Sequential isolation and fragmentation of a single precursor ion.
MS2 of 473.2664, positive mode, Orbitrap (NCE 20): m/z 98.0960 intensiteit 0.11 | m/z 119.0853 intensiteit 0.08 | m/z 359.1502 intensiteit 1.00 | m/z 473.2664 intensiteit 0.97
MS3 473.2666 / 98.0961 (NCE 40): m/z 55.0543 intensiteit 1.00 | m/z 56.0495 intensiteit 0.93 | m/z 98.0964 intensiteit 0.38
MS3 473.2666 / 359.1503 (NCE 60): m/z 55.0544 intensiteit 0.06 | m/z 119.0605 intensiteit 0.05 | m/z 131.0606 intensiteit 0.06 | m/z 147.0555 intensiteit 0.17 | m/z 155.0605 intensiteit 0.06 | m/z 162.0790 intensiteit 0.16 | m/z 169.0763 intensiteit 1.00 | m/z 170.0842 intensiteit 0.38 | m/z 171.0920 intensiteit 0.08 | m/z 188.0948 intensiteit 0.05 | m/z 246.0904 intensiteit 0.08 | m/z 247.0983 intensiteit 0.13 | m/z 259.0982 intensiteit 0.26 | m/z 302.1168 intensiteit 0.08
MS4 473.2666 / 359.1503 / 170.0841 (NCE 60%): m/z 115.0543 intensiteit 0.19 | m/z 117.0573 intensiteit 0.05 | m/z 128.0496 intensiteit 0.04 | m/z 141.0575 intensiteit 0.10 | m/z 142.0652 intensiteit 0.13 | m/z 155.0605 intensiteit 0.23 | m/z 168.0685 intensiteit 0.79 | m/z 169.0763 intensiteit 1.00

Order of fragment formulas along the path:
C27H33N6O2+, minus C21H21N5O2 gives C6H12N+
C27H33N6O2+, minus C6H14N2 gives C21H19N4O2+, minus C10H9N2O2 gives C11H10N2+
By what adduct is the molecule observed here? [M+H]+
Top-ranked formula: C27H32N6O2
Structure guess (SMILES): COc1cc(C(=O)N2CC(N)CCC2C)cc2nc(-c3cc4cccnc4n3CC3CC3)n(C)c12
